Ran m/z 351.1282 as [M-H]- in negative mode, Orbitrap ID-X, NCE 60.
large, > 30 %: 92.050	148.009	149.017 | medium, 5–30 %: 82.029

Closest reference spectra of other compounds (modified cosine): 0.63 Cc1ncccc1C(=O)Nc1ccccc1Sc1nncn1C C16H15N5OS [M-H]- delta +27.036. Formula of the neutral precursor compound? C19H20N4OS. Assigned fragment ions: 149.017 C7H5N2S-; 148.009 C7H4N2S-; 92.050 C6H6N-; 82.029 C4H4NO-. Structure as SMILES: c1cccc2sc(N3CCN(CC(=O)Nc4ccccc4)CC3)nc12.
